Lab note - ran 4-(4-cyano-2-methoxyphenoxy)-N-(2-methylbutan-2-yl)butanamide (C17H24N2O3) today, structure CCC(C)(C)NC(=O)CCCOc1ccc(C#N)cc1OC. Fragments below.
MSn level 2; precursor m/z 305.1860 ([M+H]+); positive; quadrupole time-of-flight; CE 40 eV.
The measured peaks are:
m, 5 to 30% at m/z 69.034, 150.055.
s, over 30% at m/z 86.060.
CCS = 180.9
